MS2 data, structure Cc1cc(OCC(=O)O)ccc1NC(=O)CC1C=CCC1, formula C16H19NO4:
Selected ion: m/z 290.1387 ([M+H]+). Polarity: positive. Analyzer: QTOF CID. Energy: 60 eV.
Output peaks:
masses: [77.0395, 79.0548, 91.0556, 92.0504, 93.0580, 106.0657, 107.0498, 121.0532, 122.0608, 134.0608, 180.0670]
heights: [9.5, 3.6, 3.1, 5.2, 100.0, 5.9, 3.1, 10.5, 39.6, 3.4, 7.0]
Ion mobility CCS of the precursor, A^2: 171.7
